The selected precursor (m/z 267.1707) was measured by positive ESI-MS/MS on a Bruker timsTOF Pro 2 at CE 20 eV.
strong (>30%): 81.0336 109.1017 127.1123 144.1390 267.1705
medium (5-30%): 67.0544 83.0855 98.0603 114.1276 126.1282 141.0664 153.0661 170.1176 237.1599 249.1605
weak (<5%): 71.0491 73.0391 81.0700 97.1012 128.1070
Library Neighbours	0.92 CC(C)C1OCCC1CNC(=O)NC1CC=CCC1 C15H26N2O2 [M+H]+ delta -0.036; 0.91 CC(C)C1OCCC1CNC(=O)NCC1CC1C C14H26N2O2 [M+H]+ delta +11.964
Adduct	[M+H]+
Neutral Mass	266.1630
Candidate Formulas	C7H22N8OS (-1.1 ppm), C14H22N2O3 (+1.4 ppm), C9H23ClN6O (+4.6 ppm), C13H27ClO3 (-5.4 ppm), C14H22F4 (-8.8 ppm); 12 CHNOPSFCl formulas within 10 ppm
Formula	C14H22N2O3
Smiles	C(C)(C)C1OCCC1CNC(=O)NCc1ccoc1
